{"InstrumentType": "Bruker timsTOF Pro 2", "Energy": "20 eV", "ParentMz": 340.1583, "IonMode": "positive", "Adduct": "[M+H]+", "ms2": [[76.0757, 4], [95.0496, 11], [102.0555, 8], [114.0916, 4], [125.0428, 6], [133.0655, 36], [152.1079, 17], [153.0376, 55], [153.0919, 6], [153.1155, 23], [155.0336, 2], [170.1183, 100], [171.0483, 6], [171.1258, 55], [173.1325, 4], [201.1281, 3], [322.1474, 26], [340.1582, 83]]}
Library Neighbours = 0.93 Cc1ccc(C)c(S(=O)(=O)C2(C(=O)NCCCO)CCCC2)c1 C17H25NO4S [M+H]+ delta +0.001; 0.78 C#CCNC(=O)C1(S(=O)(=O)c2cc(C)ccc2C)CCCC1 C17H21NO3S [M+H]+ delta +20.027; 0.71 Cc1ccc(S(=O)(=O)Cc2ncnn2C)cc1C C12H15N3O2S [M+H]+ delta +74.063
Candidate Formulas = C17H25NO4S (+1.8 ppm), C18H18FN5O (+4.4 ppm), C9H22ClN9O3 (-7.0 ppm); 42 CHNOPSFCl formulas within 10 ppm
Formula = C17H25NO4S
Precursor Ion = C17H26NO4S+
Fragments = 171.1258 C9H17NO2+; 170.1183 C9H16NO2+; 153.0376 C8H9OS+
Groups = amide, sulfone, alcohol, benzene ring
Smiles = Cc1ccc(C)c(S(=O)(=O)C2(C(=O)NC(C)CO)CCCC2)c1
Name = 1-(2,5-dimethylbenzenesulfonyl)-N-(1-hydroxypropan-2-yl)cyclopentane-1-carboxamide
